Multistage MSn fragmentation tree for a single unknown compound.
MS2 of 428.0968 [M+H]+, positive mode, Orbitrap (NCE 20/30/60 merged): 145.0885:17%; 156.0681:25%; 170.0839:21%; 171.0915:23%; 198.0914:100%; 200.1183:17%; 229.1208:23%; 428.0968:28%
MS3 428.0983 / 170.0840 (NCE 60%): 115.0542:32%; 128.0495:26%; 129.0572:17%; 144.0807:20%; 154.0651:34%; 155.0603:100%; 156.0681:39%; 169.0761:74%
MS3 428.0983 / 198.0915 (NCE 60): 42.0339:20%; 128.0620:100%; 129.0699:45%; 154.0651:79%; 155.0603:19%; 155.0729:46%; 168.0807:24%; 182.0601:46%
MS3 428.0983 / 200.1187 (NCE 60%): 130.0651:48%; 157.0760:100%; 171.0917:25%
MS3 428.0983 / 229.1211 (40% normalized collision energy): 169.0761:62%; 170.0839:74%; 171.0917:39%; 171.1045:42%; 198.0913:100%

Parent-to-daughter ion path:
C21H23BrN3O2+, minus C10H13BrNO2 gives C11H10N2+
C21H23BrN3O2+, minus C9H9BrO2 gives C12H14N3+
C21H23BrN3O2+, minus C8H8BrO gives C13H15N3O+
FORMULA	C21H22BrN3O2
SMILES	Cc1cc(Br)cc(C)c1OCC(=O)NN=Cc1c(C)n(C)c2ccccc12
